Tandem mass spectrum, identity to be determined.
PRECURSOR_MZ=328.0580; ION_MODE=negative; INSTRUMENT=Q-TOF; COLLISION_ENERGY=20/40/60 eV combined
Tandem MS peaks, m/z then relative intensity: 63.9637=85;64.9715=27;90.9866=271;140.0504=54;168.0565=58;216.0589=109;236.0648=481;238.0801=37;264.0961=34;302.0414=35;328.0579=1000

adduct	[M-H]-
precursor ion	C13H12F2N3O3S-
formula	C13H13F2N3O3S
rdbe	8
groups	benzene ring
smiles	O=S1(=O)CCc2nnc(-c3cccc(OC(F)F)c3)n2CC1
